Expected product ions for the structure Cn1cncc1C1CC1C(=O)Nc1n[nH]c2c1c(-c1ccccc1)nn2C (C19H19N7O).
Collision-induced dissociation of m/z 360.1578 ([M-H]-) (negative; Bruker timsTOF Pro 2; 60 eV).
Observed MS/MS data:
strong (>30%): 182.060
medium (5-30%): 197.084 168.057
weak (<5%): 195.068
Ion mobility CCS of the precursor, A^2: 197.2
